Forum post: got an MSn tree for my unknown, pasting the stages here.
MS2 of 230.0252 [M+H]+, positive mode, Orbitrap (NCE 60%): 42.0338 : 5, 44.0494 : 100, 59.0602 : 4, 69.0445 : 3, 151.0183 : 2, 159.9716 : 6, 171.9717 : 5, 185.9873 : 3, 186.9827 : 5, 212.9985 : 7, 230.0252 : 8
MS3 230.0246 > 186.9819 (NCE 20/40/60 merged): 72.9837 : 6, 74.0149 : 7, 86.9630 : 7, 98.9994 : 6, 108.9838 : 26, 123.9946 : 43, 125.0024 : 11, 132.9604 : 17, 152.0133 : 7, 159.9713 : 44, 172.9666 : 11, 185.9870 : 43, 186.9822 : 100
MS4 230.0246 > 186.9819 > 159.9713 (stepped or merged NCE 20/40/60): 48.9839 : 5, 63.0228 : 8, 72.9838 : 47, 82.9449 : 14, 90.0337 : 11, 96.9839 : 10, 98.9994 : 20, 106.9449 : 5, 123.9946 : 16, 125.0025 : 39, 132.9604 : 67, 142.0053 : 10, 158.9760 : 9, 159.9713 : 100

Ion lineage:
C9H10Cl2N3+ -(C2H5N)-> C7H5Cl2N2+ -(CHN)-> C6H4Cl2N+
FORMULA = C9H9Cl2N3
SMILES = c1(NC2=NCCN2)c(Cl)cccc1Cl
NAME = clonidine
